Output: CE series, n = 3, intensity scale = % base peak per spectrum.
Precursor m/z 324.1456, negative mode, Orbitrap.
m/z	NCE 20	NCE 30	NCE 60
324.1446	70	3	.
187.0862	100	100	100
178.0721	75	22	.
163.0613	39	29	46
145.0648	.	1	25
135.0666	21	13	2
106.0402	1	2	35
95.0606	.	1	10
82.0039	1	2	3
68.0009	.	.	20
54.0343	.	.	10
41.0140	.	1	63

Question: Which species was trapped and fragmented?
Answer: [M-H]-
Question: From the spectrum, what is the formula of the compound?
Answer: C17H19N5O2
Question: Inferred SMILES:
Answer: Cc1cc(-c2nnc(NC(=O)Cc3ccc(C)c(C)c3)o2)n(C)n1
